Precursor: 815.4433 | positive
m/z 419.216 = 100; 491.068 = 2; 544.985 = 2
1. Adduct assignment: [2M+Na]+
2. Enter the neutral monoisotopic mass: 396.2274
3. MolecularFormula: C21H28N6O2
4. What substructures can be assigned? amide; pyridine; piperidine; pyrazole
5. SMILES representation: NC(=O)c1cc(C2CCCN(C(=O)c3ccc(N4CCCCCC4)nc3)C2)[nH]n1
6. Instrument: Bruker timsTOF Pro 2
7. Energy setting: 20/40/60 eV combined
8. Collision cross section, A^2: 286.0
